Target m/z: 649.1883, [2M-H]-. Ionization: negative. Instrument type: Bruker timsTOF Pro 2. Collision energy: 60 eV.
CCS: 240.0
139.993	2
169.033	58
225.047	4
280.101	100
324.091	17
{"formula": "C15H19NO5S", "fragments": "324.091 C15H18NO5S-; 280.101 C14H18NO3S-; 169.033 C8H9O2S-", "smiles": "OC(=O)C1CCCN(C(=O)c2ccc(S(=O)(=O)CC)cc2)C1"}
